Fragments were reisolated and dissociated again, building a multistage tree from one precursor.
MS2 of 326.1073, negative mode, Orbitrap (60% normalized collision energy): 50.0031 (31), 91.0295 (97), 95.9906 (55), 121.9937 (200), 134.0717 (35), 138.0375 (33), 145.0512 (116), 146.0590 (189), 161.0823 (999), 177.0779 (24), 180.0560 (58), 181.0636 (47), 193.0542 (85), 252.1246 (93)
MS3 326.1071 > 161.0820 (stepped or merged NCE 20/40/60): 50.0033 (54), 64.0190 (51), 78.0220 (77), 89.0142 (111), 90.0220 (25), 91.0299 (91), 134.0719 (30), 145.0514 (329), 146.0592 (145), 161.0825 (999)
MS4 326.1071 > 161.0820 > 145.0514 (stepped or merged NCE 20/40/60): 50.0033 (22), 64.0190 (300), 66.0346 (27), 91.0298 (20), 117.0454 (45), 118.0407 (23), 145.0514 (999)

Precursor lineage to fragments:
C16H16N5OS- -(C8H7NOS)-> C8H9N4- -(CH4)-> C7H5N4-
1. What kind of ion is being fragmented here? [M-H]-
2. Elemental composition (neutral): C16H17N5OS
3. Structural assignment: CC(C)c1nnc2ccc(SCC(=O)Nc3ccccc3)nn12
